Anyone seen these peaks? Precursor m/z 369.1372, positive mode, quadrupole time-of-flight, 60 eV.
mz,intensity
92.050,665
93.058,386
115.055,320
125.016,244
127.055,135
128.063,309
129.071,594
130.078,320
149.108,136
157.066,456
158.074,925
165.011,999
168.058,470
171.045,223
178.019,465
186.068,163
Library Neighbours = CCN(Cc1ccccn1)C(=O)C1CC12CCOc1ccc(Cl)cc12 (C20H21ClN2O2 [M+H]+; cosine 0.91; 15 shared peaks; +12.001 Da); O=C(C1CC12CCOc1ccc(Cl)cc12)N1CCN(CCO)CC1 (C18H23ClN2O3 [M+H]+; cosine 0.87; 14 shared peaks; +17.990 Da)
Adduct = [M+H]+
Formula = C21H21ClN2O2
Precursor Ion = C21H22ClN2O2+
Smiles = c1cccnc1CN(C(=O)C1CC12CCOc1ccc(Cl)cc12)C1CC1
